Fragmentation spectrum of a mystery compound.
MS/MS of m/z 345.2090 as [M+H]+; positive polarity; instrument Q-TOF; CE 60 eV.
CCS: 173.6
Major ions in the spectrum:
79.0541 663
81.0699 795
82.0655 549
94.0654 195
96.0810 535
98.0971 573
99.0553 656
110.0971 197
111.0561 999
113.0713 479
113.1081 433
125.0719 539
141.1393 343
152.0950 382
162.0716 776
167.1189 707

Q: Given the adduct [M+H]+, what is the neutral mass? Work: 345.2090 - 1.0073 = 344.2017 Da.
Formula: C19H25FN4O, +1.4 ppm, RDBE 9 (one of 33 candidates at 10 ppm).
Interpretation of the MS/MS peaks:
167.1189 C9H15N2O+, loss of C10H11FN2
162.0716 C10H9FN+, loss of C9H17N3O
111.0561 C5H7N2O+, loss of C14H19FN2
99.0553 C4H7N2O+, loss of C15H19FN2
98.0971 C6H12N+, loss of C13H14FN3O
81.0699 C6H9+, loss of C13H17FN4O
79.0541 C6H7+, loss of C13H19FN4O
Substructure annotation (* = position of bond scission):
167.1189 *C(=O)N1CCC2CCC(C1)N2C
162.0716 *CCc1c[nH]c2ccc(F)cc12
Record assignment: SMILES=CN1C2CCC1CN(C(=O)NCCc1c[nH]c3ccc(F)cc13)CC2; formula=C19H25FN4O
